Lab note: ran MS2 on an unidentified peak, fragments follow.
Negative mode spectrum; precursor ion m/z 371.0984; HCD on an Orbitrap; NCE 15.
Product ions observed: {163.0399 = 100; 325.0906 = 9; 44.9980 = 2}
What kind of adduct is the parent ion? [M+HCOO]-
Determine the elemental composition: C15H18O8
Known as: 4-O-beta-D-glucosyl-4-coumaric acid
Deduced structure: O=C(O)C=Cc1ccc(OC2OC(CO)C(O)C(O)C2O)cc1
From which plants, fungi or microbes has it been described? Ribes rubrum, Ribes nigrum, Picea abies, among others
